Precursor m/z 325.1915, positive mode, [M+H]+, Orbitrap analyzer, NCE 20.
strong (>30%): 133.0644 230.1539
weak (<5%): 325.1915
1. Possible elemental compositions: C20H24N2O2 (+1.4 ppm), C17H28ClF3 (+3.3 ppm), C10H25FN8OS (-4.3 ppm), C19H29ClO2 (-4.3 ppm); 14 CHNOPSFCl formulas within 5 ppm
2. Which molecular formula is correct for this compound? C20H24N2O2
3. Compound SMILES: Cc1ccc(C)c(C(=O)N2CCCC(COc3ccncc3)C2)c1
